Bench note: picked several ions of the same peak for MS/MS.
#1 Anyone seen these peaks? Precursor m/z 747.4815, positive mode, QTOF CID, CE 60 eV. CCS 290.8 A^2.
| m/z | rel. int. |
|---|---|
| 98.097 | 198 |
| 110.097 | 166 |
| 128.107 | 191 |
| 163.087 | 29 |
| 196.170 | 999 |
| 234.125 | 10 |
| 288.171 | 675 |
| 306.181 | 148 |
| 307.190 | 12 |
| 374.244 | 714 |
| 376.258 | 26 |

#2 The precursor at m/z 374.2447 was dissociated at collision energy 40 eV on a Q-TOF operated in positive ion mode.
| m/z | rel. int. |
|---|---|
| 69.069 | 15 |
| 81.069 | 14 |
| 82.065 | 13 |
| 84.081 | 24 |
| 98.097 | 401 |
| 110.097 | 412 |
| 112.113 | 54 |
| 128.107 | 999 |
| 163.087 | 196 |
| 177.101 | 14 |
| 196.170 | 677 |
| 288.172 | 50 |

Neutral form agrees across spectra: 373.2371 from 747.4815 as [2M+H]+, 373.2374 from 374.2447 as [M+H]+.
formula	C21H31N3O3
fragments	from the [2M+H]+ precursor, 374.244 C21H32N3O3+, 288.171 C16H22N3O2+, 196.170 C12H22NO+, 128.107 C7H14NO+, 98.097 C6H12N+
smiles	CNC(=O)c1cccc(NC(=O)C(C)N2CCC(OC3CCCC3)CC2)c1
